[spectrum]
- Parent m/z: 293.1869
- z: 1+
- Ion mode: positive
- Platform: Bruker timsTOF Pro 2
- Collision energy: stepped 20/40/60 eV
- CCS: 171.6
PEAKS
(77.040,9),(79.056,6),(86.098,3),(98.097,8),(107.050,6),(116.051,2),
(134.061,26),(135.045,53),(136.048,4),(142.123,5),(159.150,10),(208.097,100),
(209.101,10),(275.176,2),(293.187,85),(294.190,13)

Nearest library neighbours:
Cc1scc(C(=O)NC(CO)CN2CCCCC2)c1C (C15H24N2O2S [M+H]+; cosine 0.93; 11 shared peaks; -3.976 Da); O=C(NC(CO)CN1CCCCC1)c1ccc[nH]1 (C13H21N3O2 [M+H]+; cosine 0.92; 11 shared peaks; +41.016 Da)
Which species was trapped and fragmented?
[M+H]+
Candidate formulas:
C13H25FN2O4 (-0.7 ppm), C9H24N8OS (+0.8 ppm), C16H24N2O3 (+3.2 ppm), C16H24F4 (-6.1 ppm), C9H21FN8O2 (+8.5 ppm); 14 CHNOPSFCl formulas within 10 ppm
Anyone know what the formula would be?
C16H24N2O3
Composition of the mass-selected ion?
C16H25N2O3+
Identify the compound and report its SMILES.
Cc1cccc(C(=O)NC(CO)CN2CCCCC2)c1O
